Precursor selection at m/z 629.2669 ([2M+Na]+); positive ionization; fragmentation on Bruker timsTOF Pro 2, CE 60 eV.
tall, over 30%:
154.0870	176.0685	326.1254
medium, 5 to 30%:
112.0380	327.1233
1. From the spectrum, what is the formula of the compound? C16H18FN3O2
2. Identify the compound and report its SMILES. Cc1cc(-c2noc(CCC(=O)N3CC(C)C3)n2)ccc1F
